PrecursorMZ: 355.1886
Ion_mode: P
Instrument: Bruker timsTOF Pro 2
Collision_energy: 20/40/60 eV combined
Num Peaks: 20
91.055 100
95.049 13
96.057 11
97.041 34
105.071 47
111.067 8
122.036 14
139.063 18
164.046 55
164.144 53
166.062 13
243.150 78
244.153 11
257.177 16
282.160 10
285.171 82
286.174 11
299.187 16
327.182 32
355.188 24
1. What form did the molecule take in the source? [M+H]+
2. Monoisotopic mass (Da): 354.1804
3. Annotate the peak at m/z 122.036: C5H4N3O+
4. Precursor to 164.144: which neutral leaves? C7H5N5O2
5. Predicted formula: C18H22N6O2
6. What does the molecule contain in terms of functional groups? amide; benzene ring
7. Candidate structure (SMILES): Cc1nc(Cn2cc(C(=O)NCC(C)(C)Cc3ccccc3)nn2)no1
8. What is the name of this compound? N-(2,2-dimethyl-3-phenylpropyl)-1-[(5-methyl-1,2,4-oxadiazol-3-yl)methyl]-1H-1,2,3-triazole-4-carboxamide
